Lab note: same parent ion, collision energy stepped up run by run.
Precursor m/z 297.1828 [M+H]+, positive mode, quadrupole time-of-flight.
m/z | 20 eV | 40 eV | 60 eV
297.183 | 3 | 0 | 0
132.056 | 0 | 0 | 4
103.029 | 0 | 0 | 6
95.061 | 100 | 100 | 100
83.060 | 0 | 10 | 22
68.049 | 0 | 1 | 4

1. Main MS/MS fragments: 95.061 C5H7N2+; 83.060 C4H7N2+
2. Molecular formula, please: C16H20N6
3. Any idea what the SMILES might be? Cn1cncc1CNC1CCN(c2ccc(C#N)cn2)CC1
